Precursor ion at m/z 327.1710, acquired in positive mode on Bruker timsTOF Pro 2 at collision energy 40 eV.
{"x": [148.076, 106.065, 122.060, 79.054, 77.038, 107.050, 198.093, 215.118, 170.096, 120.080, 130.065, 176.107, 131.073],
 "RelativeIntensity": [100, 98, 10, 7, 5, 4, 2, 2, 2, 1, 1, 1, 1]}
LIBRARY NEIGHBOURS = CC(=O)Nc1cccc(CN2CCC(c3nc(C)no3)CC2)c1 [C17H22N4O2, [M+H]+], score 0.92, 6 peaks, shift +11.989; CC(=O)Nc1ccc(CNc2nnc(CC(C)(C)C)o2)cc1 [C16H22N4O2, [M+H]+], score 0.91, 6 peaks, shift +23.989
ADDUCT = [M+H]+
CANDIDATE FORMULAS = C11H24ClFN6O2 (+1.2 ppm), C19H22N2O3 (+2.1 ppm), C10H27N6O2PS (-5.1 ppm); 39 CHNOPSFCl formulas within 10 ppm
FORMULA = C19H22N2O3
DIAGNOSTIC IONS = 77.038 = phenyl
SMILES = CC(=O)Nc1cccc(COc2cccc(NC(=O)C(C)C)c2)c1
